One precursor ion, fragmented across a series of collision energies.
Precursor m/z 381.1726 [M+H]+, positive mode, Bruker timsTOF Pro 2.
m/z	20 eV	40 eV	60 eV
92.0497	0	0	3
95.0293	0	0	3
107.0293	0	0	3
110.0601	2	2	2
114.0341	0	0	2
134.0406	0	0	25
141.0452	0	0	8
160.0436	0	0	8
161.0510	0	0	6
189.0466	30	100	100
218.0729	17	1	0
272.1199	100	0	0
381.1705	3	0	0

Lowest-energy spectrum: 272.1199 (C15H15FN3O+) on top. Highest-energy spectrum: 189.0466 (C10H6FN2O+) on top.
What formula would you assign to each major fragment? 272.1199 C15H15FN3O+; 218.0729 C11H9FN3O+; 189.0466 C10H6FN2O+. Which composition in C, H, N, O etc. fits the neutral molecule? C21H21FN4O2. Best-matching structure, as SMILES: Cc1cccnc1OC1CCN(C(=O)c2ccn(-c3ccccc3F)n2)CC1.
